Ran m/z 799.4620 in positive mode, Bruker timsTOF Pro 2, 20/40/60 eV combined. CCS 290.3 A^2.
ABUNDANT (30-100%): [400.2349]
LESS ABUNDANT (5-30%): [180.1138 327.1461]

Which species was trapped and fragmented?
[2M+H]+
Assign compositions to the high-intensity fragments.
400.2349 C21H30N5O3+, 327.1461 C17H19N4O3+, 180.1138 C9H14N3O+
Fragment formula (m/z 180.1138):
C9H14N3O+
Which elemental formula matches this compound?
C21H29N5O3
Groups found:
amide; tertiary amine; benzene ring; piperidine
2D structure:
CCN(CC)C(=O)c1cccc(NC(=O)CN2CCC(c3nc(C)no3)CC2)c1
